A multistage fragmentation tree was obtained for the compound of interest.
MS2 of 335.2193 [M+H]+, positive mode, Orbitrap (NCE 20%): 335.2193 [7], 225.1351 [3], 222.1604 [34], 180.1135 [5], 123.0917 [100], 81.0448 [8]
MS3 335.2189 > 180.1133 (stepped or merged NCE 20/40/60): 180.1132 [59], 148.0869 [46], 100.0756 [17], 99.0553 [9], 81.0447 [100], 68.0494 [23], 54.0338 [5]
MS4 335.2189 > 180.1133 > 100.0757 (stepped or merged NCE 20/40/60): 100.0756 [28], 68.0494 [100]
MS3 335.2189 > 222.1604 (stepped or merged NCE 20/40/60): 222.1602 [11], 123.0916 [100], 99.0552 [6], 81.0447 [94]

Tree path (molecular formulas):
C16H27N6O2+ -(C7H13N3O)-> C9H14N3O+ -(C4H4N2)-> C5H10NO+
C16H27N6O2+ -(C4H7N3O)-> C12H20N3O+
Which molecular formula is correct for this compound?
C16H26N6O2
Identify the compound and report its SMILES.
CCn1c(C2CC(OC)CN2Cc2ccnn2C(C)C)n[nH]c1=O
